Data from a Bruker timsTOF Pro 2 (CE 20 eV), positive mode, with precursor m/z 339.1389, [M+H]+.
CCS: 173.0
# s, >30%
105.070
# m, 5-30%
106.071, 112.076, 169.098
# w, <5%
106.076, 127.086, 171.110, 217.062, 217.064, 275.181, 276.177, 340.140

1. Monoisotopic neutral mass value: 338.1300
2. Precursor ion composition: C16H23N2O4S+
3. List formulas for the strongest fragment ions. 169.098 C8H13N2O2+; 112.076 C6H10NO+; 105.070 C8H9+
4. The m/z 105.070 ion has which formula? C8H9+
5. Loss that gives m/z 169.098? C8H10O2S
6. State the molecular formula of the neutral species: C16H22N2O4S
7. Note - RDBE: 7
8. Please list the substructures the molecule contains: amide, benzene ring, piperidine
9. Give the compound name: 1-{2-[(2-methylphenyl)methanesulfonyl]acetyl}piperidine-4-carboxamide
10. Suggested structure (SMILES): Cc1ccccc1CS(=O)(=O)CC(=O)N1CCC(C(N)=O)CC1
